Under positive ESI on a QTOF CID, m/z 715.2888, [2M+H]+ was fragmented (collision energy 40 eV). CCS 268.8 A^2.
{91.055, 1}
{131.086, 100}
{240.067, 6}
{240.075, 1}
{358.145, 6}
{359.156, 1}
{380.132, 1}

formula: C20H23NO3S
precursor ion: C40H47N2O6S2+
fragments: 131.086 C10H11+
smiles: CCS(=O)(=O)c1cccc(CC(=O)NCc2ccc(C3CC3)cc2)c1
